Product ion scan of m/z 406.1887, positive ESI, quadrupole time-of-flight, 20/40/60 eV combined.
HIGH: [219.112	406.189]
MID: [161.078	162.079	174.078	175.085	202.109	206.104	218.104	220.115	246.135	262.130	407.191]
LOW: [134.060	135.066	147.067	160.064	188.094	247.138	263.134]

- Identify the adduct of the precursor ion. [M+H]+
- Formula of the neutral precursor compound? C22H23N5O3
- What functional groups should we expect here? alcohol, aniline nitrogen, benzene ring, morpholine, imidazole, pyrimidine
- Elucidated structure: OC(COc1cccc2ccccc12)Cn1cnc2c(N3CCOCC3)ncnc21
